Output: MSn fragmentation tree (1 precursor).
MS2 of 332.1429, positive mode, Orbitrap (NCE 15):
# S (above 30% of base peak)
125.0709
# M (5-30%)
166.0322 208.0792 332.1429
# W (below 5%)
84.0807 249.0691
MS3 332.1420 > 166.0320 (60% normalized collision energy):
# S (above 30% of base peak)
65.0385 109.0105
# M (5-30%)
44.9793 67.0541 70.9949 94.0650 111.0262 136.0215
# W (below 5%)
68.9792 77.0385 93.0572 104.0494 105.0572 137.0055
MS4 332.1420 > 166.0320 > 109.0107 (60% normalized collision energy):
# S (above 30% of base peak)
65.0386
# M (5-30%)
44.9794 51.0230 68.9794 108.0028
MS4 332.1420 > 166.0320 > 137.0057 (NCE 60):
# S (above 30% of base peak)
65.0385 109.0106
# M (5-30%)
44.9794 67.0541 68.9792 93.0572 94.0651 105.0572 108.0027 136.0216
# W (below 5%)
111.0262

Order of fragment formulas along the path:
C17H22N3O2S+ -(C9H14N2O)-> C8H8NOS+ -(C2H3NO)-> C6H5S+
C17H22N3O2S+ -(C9H14N2O)-> C8H8NOS+ -(CH3N)-> C7H5OS+
ADDUCT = [M+H]+
FORMULA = C17H21N3O2S
SMILES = Cc1cc(OC2CCN(C(=O)Cc3ccsc3)CC2)nc(C)n1
